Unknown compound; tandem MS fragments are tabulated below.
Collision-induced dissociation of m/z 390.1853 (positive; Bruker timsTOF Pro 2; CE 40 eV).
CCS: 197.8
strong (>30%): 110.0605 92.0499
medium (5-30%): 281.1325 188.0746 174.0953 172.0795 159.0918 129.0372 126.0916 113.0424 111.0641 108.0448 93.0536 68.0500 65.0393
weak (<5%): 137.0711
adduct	[M+H]+
formula	C20H27N3O3S
smiles	Cc1noc(C)c1CN1CCOC2(CCS(=O)(=Nc3ccccc3)CC2)C1
name	4-[(3,5-dimethyl-1,2-oxazol-4-yl)methyl]-9-(phenylimino)-1-oxa-9lambda6-thia-4-azaspiro[5.5]undecan-9-one
